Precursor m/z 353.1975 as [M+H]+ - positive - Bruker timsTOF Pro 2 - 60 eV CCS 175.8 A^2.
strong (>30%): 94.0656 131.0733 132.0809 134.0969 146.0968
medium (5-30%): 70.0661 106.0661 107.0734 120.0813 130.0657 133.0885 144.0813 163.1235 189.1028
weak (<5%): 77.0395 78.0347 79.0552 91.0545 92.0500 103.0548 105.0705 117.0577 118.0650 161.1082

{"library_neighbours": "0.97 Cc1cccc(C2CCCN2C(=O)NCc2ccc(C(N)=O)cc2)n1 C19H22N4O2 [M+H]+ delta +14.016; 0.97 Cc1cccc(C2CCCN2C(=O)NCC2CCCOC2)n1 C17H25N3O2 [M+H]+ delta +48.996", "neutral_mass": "352.1899", "candidate_formulas": "C20H24N4O2 (+0.8 ppm), C14H26F2N4O4 (-5.6 ppm), C15H30FN2O4P (-7.1 ppm), C13H29N4O5P (+7.6 ppm); 39 CHNOPSFCl formulas within 10 ppm", "formula": "C20H24N4O2", "groups": "amide, urea, benzene ring, pyridine, pyrrolidine", "smiles": "Cc1cccc(C2CCCN2C(=O)NCCc2cccc(C(N)=O)c2)n1", "name": "N-[2-(3-carbamoylphenyl)ethyl]-2-(6-methylpyridin-2-yl)pyrrolidine-1-carboxamide"}
